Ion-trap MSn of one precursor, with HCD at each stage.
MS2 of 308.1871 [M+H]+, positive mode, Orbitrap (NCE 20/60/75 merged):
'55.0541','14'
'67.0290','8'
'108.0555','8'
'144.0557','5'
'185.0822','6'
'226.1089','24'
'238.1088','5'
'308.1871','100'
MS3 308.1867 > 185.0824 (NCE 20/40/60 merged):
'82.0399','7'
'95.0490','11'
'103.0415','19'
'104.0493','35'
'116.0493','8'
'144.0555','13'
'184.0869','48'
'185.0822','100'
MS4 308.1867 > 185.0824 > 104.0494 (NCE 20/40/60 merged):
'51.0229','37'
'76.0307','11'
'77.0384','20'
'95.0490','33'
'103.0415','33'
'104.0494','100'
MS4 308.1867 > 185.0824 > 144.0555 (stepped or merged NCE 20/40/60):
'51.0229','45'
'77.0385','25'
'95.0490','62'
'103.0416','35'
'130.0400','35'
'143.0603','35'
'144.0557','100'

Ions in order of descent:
C18H22N5+ -(C8H13N)-> C10H9N4+ -(C2H3N)-> C8H6N3+
Question: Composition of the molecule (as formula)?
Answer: C18H21N5
Question: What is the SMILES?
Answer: Cc1cc(N2CCCCC2C)n2nc(-c3ccccc3)nc2n1
Question: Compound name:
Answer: 2-METHYL-1-{5-METHYL-2-PHENYL-[1,2,4]TRIAZOLO[1,5-A]PYRIMIDIN-7-YL}PIPERIDINE
